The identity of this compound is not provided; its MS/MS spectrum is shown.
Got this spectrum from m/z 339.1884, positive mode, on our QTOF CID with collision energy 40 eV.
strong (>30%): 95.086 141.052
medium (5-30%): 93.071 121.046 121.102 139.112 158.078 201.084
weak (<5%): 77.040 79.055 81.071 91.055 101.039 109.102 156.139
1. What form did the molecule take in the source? [M+H]+
2. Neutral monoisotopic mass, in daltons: 338.1806
3. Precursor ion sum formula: C18H25F2N2O2+
4. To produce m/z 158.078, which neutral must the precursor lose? C10H15NO2
5. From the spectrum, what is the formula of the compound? C18H24F2N2O2
6. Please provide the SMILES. O=C(NCCc1cc(F)ccc1F)NC1CCCC12CCOCC2
